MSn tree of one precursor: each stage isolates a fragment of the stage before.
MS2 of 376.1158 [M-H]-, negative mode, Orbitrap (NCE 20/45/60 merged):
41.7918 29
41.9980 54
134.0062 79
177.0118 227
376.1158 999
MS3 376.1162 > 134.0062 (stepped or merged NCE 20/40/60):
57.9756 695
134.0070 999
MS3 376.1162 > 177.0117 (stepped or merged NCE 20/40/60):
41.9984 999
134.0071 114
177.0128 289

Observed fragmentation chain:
C18H22N3O2S2- -(C11H18N2O2S)-> C7H4NS-
C18H22N3O2S2- -(C10H17NOS)-> C8H5N2OS-
Identify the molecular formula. C18H23N3O2S2
What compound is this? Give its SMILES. O=C(NCC1(N2CCOCC2)CCSCC1)c1ccc2ncsc2c1
